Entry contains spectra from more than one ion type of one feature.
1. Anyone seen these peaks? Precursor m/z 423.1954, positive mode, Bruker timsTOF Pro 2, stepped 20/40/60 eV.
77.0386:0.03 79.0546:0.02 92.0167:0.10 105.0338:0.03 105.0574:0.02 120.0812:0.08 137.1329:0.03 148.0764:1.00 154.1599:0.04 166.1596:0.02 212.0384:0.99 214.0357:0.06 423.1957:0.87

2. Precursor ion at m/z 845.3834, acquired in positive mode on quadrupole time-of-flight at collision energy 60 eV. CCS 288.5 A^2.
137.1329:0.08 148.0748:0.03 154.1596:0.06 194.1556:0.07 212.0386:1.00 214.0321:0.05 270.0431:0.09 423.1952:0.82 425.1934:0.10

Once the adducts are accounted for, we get 422.1881 from 423.1954 as [M+H]+, 422.1881 from 845.3834 as [2M+H]+.
formula: C21H30N2O5S
fragments: from the [2M+H]+ precursor, 270.0431 C11H12NO5S+; 212.0386 C9H10NO3S+; 194.1556 C12H20NO+; 154.1596 C10H20N+; 137.1329 C10H17+
smiles: CN(C)S(=O)(=O)c1ccc(C(=O)OCC(=O)N2CC3(C)CC2CC(C)(C)C3)cc1
name: 2-oxo-2-{1,3,3-trimethyl-6-azabicyclo[3.2.1]octan-6-yl}ethyl 4-(dimethylsulfamoyl)benzoate
